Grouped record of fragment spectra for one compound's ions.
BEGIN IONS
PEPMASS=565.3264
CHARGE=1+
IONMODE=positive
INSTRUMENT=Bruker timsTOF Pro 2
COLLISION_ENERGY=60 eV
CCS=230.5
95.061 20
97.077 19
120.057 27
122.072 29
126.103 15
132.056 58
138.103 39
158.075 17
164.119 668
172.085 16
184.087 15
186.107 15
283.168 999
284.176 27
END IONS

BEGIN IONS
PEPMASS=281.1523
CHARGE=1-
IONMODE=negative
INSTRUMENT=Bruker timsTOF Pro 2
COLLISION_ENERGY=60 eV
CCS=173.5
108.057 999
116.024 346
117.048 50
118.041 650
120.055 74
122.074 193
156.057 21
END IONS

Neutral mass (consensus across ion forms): 282.1596 from 565.3264 as [2M+H]+, 282.1596 from 281.1523 as [M-H]-
Q: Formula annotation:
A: C15H18N6
Q: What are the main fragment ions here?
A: from the [2M+H]+ precursor, 283.168 C15H19N6+; 164.119 C9H14N3+; 138.103 C7H12N3+; 132.056 C7H6N3+
Q: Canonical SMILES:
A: CC(C)c1nnc2n1CC(Nc1ncccc1C#N)CC2
